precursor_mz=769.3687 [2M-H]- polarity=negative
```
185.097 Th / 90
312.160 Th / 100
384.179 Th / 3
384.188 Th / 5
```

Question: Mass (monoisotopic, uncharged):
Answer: 385.1889
Question: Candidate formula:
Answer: C22H27NO5
Question: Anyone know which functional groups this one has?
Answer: carboxylic acid, amide, benzene ring, furan
Question: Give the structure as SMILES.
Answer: CC(C)c1cccc(-c2ccc(C(=O)N(CCC(=O)O)C3CCOCC3)o2)c1
Question: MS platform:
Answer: Bruker timsTOF Pro 2
Question: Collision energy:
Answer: 60 eV
Question: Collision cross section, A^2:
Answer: 274.7
